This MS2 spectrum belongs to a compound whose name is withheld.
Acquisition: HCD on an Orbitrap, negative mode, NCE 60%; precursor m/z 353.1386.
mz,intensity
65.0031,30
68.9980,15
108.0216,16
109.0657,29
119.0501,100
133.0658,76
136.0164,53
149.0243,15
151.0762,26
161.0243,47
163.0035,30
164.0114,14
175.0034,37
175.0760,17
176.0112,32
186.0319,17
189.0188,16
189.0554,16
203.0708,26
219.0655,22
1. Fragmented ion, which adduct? [M-H]-
2. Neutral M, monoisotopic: 354.1467
3. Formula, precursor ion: C21H21O5-
4. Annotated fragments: 175.0034 C9H3O4-, 161.0243 C9H5O3-, 136.0164 C7H4O3-, 133.0658 C9H9O-, 119.0501 C8H7O-
5. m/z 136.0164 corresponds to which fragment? C7H4O3-
6. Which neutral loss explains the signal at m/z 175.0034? C12H18O
7. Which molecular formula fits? C21H22O5
8. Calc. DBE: 11
9. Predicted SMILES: COc1ccc(C2CC(=O)c3c(cc(O)c(CC=C(C)C)c3O)O2)cc1
